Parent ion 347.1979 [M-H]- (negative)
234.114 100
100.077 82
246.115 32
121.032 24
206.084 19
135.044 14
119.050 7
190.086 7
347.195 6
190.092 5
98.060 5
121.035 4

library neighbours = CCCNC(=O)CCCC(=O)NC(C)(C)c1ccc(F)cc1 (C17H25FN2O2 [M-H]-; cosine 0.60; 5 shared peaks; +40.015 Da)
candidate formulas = C19H28N2O4 (+0.8 ppm), C12H28N8O2S (-1.2 ppm), C14H29ClN6O2 (+3.2 ppm), C12H25FN8O3 (+5.2 ppm), C17H27F3N2O2 (+7.8 ppm); 30 CHNOPSFCl formulas within 10 ppm
formula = C19H28N2O4
fragments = 234.114 C13H16NO3-, 135.044 C8H7O2-, 100.077 C5H10NO-
name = N-(2-{[2-(2,3-dihydro-1,4-benzodioxin-6-yl)propan-2-yl]carbamoyl}ethyl)-2,2-dimethylpropanamide
smiles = c12cc(C(C)(C)NC(=O)CCNC(=O)C(C)(C)C)ccc1OCCO2
instrument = Bruker timsTOF Pro 2
collision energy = 40 eV
ccs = 191.4
